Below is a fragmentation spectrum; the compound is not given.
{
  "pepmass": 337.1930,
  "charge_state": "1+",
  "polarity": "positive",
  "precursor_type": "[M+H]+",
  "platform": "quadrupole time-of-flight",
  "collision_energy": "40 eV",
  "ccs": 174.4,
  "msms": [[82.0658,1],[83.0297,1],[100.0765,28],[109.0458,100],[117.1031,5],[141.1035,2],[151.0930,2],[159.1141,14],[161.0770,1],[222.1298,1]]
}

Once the [M+H]+ adduct is accounted for, M = 337.1930 - 1.0073 = 336.1857 Da.
Of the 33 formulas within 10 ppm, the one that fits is C18H25FN2O3 (+2.4 ppm, RDBE 7).
Fragment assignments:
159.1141 C7H15N2O2+, loss of C11H11FO
117.1031 C5H13N2O+, loss of C13H13FO2
109.0458 C7H6F+, loss of C11H20N2O3; fluorobenzyl
100.0765 C5H10NO+, loss of C13H16FNO2; methylene-morpholinium
ID: CC(=O)NCC1CN(C(=O)C(C)CCc2ccccc2F)CCO1  FORMULA: C18H25FN2O3
